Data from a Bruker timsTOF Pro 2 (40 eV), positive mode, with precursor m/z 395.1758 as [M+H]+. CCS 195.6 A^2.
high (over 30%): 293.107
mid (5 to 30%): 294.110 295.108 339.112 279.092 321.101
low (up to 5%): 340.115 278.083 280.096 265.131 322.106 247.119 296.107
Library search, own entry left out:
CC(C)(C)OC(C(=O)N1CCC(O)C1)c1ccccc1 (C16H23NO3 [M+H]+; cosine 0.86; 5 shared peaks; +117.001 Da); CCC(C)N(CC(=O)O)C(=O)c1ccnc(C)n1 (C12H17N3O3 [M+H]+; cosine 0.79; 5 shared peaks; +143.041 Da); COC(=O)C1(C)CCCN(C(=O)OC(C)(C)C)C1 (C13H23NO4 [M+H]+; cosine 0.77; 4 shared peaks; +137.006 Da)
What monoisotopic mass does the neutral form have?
394.1675
Which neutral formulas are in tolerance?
C18H26N4O4S (+2.7 ppm), C11H29ClFN6O4P (+6.3 ppm), C15H28ClFN6OS (-8.3 ppm); 111 CHNOPSFCl formulas within 10 ppm
Proposed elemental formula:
C18H26N4O4S
Functional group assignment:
ester; thioether; pyrimidine
Top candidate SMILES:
Cn1c(=O)c2c(SCC(=O)OC(C)(C)C)nc(C(C)(C)C)nc2n(C)c1=O
